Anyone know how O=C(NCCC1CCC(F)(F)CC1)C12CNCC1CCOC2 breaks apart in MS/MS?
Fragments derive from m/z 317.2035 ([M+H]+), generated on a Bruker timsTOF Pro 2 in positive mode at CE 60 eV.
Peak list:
#1 77.0401;37
#2 79.0558;63
#3 82.0665;73 <C5H8N+>
#4 93.0580;34
#5 94.0661;39
#6 97.0661;100 <C6H9O+>
#7 125.0604;37 <C7H9O2+>
#8 126.0920;41 <C7H12NO+>
Ion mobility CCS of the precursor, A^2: 177.9
